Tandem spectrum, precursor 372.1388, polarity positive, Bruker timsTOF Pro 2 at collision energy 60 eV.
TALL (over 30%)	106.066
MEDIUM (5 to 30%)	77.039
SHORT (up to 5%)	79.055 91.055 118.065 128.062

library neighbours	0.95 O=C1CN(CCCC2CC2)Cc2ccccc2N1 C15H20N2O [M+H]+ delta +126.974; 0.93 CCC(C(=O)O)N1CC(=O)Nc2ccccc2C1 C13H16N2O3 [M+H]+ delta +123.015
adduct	[M+H]+
formula	C19H21N3O3S
fragments	106.066 C7H8N+, 79.055 C6H7+, 77.039 C6H5+
smiles	Cc1ccc(-n2cc(S(=O)(=O)N(CC(C)O)c3ccccc3)cn2)cc1
